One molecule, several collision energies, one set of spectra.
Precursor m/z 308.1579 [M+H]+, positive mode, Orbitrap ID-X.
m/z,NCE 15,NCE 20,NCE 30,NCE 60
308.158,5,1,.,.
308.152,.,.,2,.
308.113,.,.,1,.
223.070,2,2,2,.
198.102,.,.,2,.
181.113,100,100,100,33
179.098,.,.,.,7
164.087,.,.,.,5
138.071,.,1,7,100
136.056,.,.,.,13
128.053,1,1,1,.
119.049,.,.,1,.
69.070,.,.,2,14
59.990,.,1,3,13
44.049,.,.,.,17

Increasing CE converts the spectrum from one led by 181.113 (C10H14FN2+) to one led by 138.071 (C8H9FN+).
Key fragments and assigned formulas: 181.113 C10H14FN2+; 138.071 C8H9FN+; 136.056 C8H7FN+; 69.070 C5H9+; 59.990 CH2NS+; 44.049 C2H6N+. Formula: C16H22FN3S. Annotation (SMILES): Fc1ccc(N2CCN(C(=S)NC3CCCC3)CC2)cc1.
